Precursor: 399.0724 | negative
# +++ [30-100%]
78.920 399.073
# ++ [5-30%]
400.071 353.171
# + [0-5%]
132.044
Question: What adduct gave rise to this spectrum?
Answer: [M-H]-
Question: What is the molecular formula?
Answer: C20H21BrN2O2
Question: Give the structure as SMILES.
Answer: CC(NC(=O)c1ccccc1N(C)C(=O)C1CC1)c1ccccc1Br
Question: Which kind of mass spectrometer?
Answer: Bruker timsTOF Pro 2
Question: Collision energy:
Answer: 20 eV
Question: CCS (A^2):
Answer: 186.6
